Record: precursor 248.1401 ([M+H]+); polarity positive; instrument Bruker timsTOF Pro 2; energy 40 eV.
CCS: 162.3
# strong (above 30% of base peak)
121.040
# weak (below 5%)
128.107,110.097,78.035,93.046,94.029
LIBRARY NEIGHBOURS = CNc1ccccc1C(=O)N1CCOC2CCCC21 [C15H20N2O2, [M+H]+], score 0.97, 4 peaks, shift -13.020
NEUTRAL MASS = 247.1321
FORMULA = C13H17N3O2
PRECURSOR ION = C13H18N3O2+
FRAGMENTS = 121.040 C6H5N2O+
SMILES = O=C(Nc1cccnc1)N1CCC2OCCC2C1
NAME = rac-(3aR,7aS)-N-(pyridin-3-yl)-octahydrofuro[3,2-c]pyridine-5-carboxamide
